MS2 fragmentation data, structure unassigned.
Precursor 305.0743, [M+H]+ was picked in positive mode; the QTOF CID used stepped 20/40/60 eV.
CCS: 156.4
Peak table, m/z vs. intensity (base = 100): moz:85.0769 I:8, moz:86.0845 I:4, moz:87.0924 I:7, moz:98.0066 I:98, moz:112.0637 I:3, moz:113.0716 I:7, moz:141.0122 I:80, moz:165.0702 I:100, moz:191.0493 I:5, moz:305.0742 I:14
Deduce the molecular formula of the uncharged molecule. C10H16N4O3S2. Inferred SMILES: CS(=O)(=O)N1CCN(C(=O)NCc2nccs2)CC1.
